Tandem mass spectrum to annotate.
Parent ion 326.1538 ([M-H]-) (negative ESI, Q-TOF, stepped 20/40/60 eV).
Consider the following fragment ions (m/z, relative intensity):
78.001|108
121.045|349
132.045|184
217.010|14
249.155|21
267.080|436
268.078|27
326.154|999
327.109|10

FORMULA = C15H25N3O3S
SMILES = C(=O)(Nc1ccc(CN=S(C)(=O)N(C)C)cc1)C(O)C(C)C
